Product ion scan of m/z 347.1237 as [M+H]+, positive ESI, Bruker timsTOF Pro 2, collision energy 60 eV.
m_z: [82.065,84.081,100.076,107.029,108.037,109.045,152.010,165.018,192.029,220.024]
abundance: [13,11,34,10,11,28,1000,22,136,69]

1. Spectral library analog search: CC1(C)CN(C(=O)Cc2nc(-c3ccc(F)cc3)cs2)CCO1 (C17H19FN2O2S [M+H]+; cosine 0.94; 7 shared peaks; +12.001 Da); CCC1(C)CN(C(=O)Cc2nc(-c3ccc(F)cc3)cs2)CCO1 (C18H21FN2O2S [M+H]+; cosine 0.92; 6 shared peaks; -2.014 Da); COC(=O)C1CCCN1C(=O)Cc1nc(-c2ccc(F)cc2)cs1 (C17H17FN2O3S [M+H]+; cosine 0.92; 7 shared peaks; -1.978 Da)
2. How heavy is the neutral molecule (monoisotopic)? 346.1151
3. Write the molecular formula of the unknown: C18H19FN2O2S
4. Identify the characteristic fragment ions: 109.045 = fluorobenzyl, 100.076 = methylene-morpholinium
5. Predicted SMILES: O=C(Cc1nc(-c2ccc(F)cc2)cs1)N1CCOC2(CCC2)C1
